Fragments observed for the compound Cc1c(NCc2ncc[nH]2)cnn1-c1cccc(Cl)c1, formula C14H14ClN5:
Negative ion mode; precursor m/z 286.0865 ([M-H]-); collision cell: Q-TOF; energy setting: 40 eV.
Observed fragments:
105.046:3 116.050:6 117.044:2 154.053:3 164.015:100 179.035:6 179.039:10 206.053:3 232.066:2
